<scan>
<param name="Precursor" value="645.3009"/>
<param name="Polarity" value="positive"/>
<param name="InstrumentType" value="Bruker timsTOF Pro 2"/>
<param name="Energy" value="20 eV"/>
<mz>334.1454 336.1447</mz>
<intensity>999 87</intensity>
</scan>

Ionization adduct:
[2M+Na]+
Best-fit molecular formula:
C16H25NO3S
